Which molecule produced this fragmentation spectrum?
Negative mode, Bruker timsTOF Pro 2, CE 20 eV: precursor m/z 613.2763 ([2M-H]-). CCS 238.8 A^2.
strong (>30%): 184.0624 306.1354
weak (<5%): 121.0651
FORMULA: C16H21NO5
SMILES: O(CCC(=O)N1CCOCC1C(=O)O)c1ccc(C)c(C)c1
